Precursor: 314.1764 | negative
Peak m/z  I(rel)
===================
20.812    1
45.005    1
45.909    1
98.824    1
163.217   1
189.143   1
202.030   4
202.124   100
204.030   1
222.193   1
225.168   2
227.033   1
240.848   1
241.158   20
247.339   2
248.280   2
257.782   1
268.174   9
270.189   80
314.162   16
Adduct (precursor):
[M-H]-
Possible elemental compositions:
C19H25NO3 (+0.7 ppm), C17H27F2NS (+1.4 ppm), C9H26FN7O2S (-5.1 ppm), C17H22FN5 (-7.1 ppm), C16H29NO3S (-10.0 ppm); 19 CHNOPSFCl formulas within 10 ppm
Which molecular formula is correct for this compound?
C19H25NO3
Major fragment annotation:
270.189 C18H24NO-; 268.174 C18H22NO-; 241.158 C17H21O-; 202.124 C13H16NO-
Canonical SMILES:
CC1(C(=O)O)CCN(C(=O)C2CCC(c3ccccc3)CC2)C1
MS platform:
Bruker timsTOF Pro 2
Collision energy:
40 eV
CCS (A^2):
199.2
